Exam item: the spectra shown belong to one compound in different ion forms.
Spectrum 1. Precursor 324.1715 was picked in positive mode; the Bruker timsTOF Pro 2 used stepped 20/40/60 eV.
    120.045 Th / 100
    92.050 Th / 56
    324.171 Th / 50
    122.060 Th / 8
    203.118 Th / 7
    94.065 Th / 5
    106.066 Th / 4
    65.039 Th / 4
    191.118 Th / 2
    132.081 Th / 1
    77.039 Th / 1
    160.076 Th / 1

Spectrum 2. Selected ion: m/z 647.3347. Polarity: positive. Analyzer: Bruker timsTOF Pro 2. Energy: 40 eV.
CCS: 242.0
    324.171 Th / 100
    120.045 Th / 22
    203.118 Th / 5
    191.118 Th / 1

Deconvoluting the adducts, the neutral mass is 323.1642 from 324.1715 as [M+H]+, 323.1637 from 647.3347 as [2M+H]+.
Neutral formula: C19H21N3O2
Interpreted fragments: from the [2M+H]+ precursor, 324.171 C19H22N3O2+, 203.118 C12H15N2O+, 120.045 C7H6NO+
What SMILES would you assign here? CCN(C(=O)c1ccc(C)nc1)C1CCN(c2ccccc2)C1=O
